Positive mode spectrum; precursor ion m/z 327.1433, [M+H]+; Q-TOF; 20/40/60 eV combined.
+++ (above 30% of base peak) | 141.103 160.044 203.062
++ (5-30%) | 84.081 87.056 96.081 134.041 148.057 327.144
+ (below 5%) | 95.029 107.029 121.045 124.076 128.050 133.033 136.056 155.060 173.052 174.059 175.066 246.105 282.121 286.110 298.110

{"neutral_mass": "326.1354", "formula": "C15H17F3N4O", "groups": "amide, tertiary amine, aniline nitrogen, nitrile, benzene ring, piperidine, trifluoromethyl", "smiles": "N#Cc1ccc(C(F)(F)F)c(NC2CCN(CC(N)=O)CC2)c1"}
